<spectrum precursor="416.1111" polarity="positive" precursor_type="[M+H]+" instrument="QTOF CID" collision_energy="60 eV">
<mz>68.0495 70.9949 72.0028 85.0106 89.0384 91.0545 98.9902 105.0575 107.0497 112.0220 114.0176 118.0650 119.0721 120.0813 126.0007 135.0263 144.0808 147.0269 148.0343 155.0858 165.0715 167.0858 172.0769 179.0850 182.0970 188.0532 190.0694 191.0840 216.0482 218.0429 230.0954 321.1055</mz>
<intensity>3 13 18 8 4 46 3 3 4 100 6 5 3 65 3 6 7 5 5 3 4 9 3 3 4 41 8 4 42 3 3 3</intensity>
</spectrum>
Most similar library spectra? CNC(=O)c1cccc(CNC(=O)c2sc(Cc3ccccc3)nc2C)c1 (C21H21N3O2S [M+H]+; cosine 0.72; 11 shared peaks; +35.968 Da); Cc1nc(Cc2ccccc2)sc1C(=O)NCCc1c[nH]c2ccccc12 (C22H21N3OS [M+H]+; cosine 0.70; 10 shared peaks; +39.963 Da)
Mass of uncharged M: 415.1024
Which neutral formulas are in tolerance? C14H19Cl2N9O2 (-0.1 ppm), C12H25F3NO7PS (-0.8 ppm), C20H21N3O3S2 (+3.3 ppm), C12H22F4NO8P (+4.6 ppm), C16H23ClN5O2PS (+9.5 ppm); 208 CHNOPSFCl formulas within 10 ppm
Which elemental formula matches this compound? C20H21N3O3S2
Parent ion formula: C20H22N3O3S2+
What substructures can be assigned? amide, sulfonamide, benzene ring, thiazole
Proposed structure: CNS(=O)(=O)c1ccc(CNC(=O)c2sc(Cc3ccccc3)nc2C)cc1
